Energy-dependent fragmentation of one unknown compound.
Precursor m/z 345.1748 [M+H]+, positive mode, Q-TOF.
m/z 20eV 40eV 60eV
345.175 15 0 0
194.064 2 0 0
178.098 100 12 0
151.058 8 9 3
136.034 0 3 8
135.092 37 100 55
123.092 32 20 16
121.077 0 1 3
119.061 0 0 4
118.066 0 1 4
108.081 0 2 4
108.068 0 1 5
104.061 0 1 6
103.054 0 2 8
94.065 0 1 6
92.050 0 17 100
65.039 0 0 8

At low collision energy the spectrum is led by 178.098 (C9H12N3O+); at high energy, 92.050 (C6H6N+) takes over.
What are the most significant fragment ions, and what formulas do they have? 178.098 C9H12N3O+, 135.092 C8H11N2+, 123.092 C7H11N2+, 92.050 C6H6N+. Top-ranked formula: C18H24N4OS. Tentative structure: CSCC(NC(=O)NCc1cccnc1N(C)C)c1ccccc1.
